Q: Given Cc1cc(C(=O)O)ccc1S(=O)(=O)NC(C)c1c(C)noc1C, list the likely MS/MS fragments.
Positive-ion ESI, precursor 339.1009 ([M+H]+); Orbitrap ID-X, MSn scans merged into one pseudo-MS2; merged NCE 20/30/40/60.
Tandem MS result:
{198.022, 100} <C8H8NO3S+>; {82.065, 40} <C5H8N+>; {89.039, 39} <C7H5+>; {124.076, 29} <C7H10NO+>
{77.039, 22} <C6H5+>; {135.044, 20} <C8H7O2+>; {339.101, 20} <C15H19N2O5S+>; {95.049, 15} <C6H7O+>
{43.018, 13}; {63.023, 12}; {79.054, 11} <C6H7+>; {98.060, 7} <C5H8NO+>
{134.060, 6}; {107.049, 6} <C7H7O+>; {122.060, 5} <C7H8NO+>; {242.049, 4} <C10H12NO4S+>
